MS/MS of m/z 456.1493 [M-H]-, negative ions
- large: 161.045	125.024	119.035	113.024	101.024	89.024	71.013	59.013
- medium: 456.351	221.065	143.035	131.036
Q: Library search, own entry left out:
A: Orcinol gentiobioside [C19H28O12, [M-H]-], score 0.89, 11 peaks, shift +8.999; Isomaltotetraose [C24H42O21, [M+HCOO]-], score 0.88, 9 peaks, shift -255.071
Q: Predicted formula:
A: C20H27NO11
Q: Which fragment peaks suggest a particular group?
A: 113.024 = hexuronic-acid or hexose ring fragment; 59.013 = acetate or sugar cross-ring ion
Q: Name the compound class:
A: Organooxygen compounds / Carbohydrates and carbohydrate conjugates
Q: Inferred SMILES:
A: N#CC(OC1OC(COC2OC(CO)C(O)C(O)C2O)C(O)C(O)C1O)c1ccccc1
Q: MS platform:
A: Orbitrap ID-X
Q: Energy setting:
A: NCE 30%
